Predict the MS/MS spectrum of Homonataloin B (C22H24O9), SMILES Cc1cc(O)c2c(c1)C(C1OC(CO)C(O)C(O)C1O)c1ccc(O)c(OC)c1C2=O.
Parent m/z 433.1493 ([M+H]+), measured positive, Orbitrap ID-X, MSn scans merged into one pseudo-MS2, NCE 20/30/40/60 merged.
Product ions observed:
mass_to_charge: [85.0283,152.0621,153.0699,154.0777,181.0649,182.0728,209.0599,210.0678,213.0549,227.0705,238.0626,241.0497,256.0731,271.0968,403.1026,433.1498]
intensity: [5,12,12,4,28,16,8,38,5,7,7,9,100,36,5,4]
ion: ["C4H5O2+",null,null,null,"C13H9O+","C13H10O+","C14H9O2+","C14H10O2+","C13H9O3+","C14H11O3+","C15H10O3+","C14H9O4+","C15H12O4+","C16H15O4+","C20H19O9+","C22H25O9+"]
